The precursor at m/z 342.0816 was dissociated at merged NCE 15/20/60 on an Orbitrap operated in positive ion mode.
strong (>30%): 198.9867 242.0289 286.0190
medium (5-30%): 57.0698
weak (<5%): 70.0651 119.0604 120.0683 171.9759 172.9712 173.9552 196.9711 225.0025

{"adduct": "[M+H]+", "formula": "C14H20BrN3O2", "smiles": "CC(C)(C)OC(=O)N1CCN(c2ccc(Br)cn2)CC1"}
